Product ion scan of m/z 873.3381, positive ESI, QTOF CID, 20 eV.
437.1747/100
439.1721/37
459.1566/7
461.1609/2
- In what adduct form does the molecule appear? [2M+H]+
- Exact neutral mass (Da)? 436.1666
- Anyone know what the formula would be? C24H25ClN4O2
- What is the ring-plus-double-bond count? 14
- Give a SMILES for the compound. CN(Cc1cnn(Cc2ccccc2)c1)C(=O)C1CC(=O)N(Cc2ccccc2Cl)C1
